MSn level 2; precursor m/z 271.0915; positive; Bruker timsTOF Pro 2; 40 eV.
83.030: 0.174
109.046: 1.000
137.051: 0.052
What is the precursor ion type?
[M+H]+
neutral_monoisotopic_mass:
270.0838
Molecular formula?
C12H15FN2O2S
Composition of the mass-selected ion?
C12H16FN2O2S+
Peak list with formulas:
109.046 C7H6F+
Annotation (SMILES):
CCN(CCC#N)S(=O)(=O)c1ccc(C)c(F)c1
Name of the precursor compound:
N-(2-cyanoethyl)-N-ethyl-3-fluoro-4-methylbenzene-1-sulfonamide
